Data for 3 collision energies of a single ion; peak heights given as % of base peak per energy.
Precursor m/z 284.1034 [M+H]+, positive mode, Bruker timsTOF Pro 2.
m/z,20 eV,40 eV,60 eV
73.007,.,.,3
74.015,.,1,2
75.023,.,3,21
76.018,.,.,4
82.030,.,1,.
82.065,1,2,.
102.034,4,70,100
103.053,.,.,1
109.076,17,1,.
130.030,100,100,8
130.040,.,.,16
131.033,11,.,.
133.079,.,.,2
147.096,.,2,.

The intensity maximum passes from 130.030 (C8H4NO+) at low energy to 102.034 (C7H4N+) at high energy.
Q: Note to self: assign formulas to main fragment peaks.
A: 130.030 C8H4NO+; 109.076 C6H9N2+; 102.034 C7H4N+; 75.023 C6H3+
Q: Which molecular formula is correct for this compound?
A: C15H13N3O3
Q: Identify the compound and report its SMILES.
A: C1CC1N(C(=O)c1ccc(C#N)cc1)C1CC(=O)NC1=O
